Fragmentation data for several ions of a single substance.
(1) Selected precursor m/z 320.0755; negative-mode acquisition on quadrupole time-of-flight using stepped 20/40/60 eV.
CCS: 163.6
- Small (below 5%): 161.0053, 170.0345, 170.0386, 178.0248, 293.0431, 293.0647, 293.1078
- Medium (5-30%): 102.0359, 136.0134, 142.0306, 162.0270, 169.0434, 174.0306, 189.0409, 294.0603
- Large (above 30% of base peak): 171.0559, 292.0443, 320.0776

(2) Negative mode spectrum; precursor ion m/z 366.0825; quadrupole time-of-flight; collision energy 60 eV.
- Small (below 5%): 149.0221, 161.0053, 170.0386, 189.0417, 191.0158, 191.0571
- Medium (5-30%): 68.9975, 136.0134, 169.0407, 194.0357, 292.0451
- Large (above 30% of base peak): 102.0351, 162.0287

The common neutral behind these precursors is 321.0828 from 320.0755 as [M-H]-, 321.0843 from 366.0825 as [M+HCOO]-.
{"formula": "C14H10F3N5O", "fragments": "from the [M-H]- precursor, 294.0603 C12H7F3N5O-; 292.0443 C12H5F3N5O-; 171.0559 C10H7N2O-; 162.0270 C5H3F3N3-; 136.0134 C3HF3N3-", "smiles": "N#Cc1cccc(C(=O)N2CCn3c(nnc3C(F)(F)F)C2)c1", "name": "3-[3-(trifluoromethyl)-5H,6H,7H,8H-[1,2,4]triazolo[4,3-a]pyrazine-7-carbonyl]benzonitrile"}
